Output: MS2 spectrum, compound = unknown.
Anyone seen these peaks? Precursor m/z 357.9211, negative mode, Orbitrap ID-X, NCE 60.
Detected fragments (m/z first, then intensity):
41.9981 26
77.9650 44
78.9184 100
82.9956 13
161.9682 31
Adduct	[M-H]-
Formula	C12H10BrNO3S2
Smiles	O=C(Cc1ccc(Br)cc1)NS(=O)(=O)c1cccs1
